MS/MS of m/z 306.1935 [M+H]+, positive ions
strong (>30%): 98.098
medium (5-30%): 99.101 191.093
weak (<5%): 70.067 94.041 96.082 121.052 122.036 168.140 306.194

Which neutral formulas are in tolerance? C15H23N5O2 (+3.4 ppm), C10H23F4N5O (+7.7 ppm), C10H21F2N9 (-8.4 ppm); 12 CHNOPSFCl formulas within 10 ppm
Based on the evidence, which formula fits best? C15H23N5O2
Main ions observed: 191.093 C9H11N4O+, 98.098 C6H12N+, 96.082 C6H10N+, 70.067 C4H8N+
Groups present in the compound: amide, tertiary amine, piperidine
Connectivity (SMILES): Nc1nccnc1C(=O)NC1CCN(CC2CCOC2)CC1
Instrument: Bruker timsTOF Pro 2
Collision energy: 40 eV
CCS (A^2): 172.8
